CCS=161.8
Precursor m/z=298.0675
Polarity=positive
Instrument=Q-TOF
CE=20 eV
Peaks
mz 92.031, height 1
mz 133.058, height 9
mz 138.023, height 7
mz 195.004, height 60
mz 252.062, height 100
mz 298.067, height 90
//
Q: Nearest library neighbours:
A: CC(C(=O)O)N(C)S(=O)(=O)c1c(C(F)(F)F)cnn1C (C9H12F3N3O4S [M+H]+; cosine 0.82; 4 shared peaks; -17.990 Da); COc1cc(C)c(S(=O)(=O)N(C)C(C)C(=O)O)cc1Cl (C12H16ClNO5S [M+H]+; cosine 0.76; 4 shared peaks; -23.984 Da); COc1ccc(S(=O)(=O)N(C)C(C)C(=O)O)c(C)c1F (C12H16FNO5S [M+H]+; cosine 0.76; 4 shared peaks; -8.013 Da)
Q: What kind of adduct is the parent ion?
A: [M+H]+
Q: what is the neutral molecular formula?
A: C9H13F2N3O4S
Q: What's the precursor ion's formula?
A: C9H14F2N3O4S+
Q: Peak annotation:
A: 252.062 C8H12F2N3O2S+; 195.004 C5H5F2N2O2S+; 133.058 C5H7F2N2+
Q: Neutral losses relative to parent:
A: CH2O2 (formic acid (or H2O + CO)) to 252.062
Q: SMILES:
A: CC(C(=O)O)N(C)S(=O)(=O)c1cnn(CC(F)F)c1
